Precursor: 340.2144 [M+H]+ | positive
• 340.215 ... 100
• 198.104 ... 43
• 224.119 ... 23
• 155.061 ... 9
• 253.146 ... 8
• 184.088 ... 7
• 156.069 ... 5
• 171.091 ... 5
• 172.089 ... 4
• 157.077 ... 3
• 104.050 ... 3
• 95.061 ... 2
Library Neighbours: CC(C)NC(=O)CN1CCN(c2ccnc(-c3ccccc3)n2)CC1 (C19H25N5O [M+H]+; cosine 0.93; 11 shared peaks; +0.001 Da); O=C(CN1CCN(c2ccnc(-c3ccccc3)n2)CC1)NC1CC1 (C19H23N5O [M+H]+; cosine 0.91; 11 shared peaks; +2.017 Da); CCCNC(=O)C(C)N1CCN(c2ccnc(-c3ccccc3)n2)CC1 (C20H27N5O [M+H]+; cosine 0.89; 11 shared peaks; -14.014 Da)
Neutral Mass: 339.2059
Formula: C19H25N5O
Smiles: CCCNC(=O)CN1CCN(c2ccnc(-c3ccccc3)n2)CC1
Instrument: Bruker timsTOF Pro 2
Collision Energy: 20/40/60 eV combined
Ccs: 191.3
